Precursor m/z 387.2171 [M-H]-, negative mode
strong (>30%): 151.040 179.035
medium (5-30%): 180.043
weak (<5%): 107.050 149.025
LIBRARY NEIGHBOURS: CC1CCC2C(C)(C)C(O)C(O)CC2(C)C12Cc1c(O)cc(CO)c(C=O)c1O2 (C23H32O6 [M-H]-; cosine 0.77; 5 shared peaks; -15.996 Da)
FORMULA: C23H32O5
FRAGMENTS: 180.043 C9H8O4-, 179.035 C9H7O4-, 151.040 C8H7O3-
SMILES: C1CC(C)C(C)(Cc2c(O)cc(CO)c(C=O)c2O)C2=CCC(O)C(C)(C)C12
NAME: Myrothecisin D
INSTRUMENT: Orbitrap ID-X
COLLISION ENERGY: NCE 60%
